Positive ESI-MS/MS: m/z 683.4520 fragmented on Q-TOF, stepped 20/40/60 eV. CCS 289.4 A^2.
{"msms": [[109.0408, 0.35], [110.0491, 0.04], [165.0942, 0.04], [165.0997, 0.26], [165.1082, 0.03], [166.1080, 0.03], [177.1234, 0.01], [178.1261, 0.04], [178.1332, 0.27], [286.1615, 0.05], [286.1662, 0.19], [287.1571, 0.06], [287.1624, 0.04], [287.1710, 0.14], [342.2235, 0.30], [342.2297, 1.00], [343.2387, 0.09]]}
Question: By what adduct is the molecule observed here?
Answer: [2M+H]+
Question: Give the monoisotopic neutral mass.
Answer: 341.2216
Question: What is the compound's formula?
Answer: C19H27N5O
Question: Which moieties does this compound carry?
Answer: amide, tertiary amine, pyridine, piperazine, pyrazole
Question: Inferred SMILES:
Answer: n1(C(C)(C)C)ncc(C(=O)N2CCN(Cc3ccncc3)CC2)c1C
